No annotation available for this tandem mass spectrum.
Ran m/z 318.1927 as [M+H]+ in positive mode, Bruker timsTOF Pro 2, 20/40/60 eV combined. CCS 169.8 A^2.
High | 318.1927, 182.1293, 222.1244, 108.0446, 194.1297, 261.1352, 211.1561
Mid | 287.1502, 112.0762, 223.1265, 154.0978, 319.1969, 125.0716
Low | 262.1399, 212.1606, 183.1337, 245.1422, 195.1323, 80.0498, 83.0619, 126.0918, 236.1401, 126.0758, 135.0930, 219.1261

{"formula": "C16H23N5O2", "smiles": "C1COC(CNC(=O)Cc2ccc[nH]2)C(c2ccnn2C)N1C", "name": "N-{[(2S,3S)-4-methyl-3-(1-methyl-1H-pyrazol-5-yl)morpholin-2-yl]methyl}-2-(1H-pyrrol-2-yl)acetamide"}
